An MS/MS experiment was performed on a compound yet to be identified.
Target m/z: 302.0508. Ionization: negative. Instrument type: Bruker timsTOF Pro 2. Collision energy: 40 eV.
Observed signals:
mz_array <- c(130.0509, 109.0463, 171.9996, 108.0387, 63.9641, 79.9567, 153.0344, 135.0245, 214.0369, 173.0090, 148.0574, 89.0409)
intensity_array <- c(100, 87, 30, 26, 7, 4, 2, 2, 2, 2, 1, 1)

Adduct [M-H]- -> M = 302.0508 + 1.0073 = 303.0581 Da
Elemental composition C12H14FNO5S (+1.3 ppm, RDBE 6), picked from 52 formulas within 10 ppm.
My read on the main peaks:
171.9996 C7H5FO2S-, loss of C5H8NO3
130.0509 C5H8NO3-, loss of C7H5FO2S
109.0463 C7H6F-, loss of C5H7NO5S
108.0387 C7H5F-, loss of C5H8NO5S
79.9567 O3S-, loss of C12H13FNO2
63.9641 O2S-, loss of C12H13FNO3
The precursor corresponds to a C12H14FNO5S species with structure O=C(O)C1COCCN1S(=O)(=O)Cc1cccc(F)c1.
